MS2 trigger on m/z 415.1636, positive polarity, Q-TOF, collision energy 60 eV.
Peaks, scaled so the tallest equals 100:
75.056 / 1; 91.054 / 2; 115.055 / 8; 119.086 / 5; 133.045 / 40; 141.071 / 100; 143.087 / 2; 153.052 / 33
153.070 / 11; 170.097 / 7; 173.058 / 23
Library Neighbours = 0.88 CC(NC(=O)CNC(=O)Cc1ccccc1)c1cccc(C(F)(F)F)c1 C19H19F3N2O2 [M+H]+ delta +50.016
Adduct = [M+H]+
Candidate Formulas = C23H21F3N2O2 (+2.0 ppm), C16H32FN2O3PS2 (-3.1 ppm), C18H28ClN4O3P (-5.9 ppm), C12H23F5N4O6 (+6.2 ppm); 161 CHNOPSFCl formulas within 10 ppm
Formula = C23H21F3N2O2
Smiles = CC(NC(=O)CNC(=O)Cc1cccc2ccccc12)c1cccc(C(F)(F)F)c1
